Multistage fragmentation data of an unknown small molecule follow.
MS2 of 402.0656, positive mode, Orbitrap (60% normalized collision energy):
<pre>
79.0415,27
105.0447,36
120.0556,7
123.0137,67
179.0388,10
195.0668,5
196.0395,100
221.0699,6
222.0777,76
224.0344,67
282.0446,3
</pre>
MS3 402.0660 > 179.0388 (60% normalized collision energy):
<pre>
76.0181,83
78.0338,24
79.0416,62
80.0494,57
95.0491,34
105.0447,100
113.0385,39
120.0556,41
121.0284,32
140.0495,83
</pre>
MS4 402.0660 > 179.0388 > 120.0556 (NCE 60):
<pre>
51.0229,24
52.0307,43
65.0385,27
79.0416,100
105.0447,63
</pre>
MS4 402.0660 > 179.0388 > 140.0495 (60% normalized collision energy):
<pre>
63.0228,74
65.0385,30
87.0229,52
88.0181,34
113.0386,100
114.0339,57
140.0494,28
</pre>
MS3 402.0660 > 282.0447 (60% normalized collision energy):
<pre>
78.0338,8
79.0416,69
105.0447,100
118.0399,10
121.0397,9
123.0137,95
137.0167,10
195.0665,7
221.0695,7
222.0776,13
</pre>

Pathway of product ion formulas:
C20H12N5O3S+ -(C13H5NO3)-> C7H7N4S+ -(CHNS)-> C6H6N3+
Adduct:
[M+H]+
Provide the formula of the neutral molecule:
C20H11N5O3S
Predicted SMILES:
N=C1C(=Cc2coc3ccccc3c2=O)C(=O)N=C2SC(c3ccncc3)=NN12
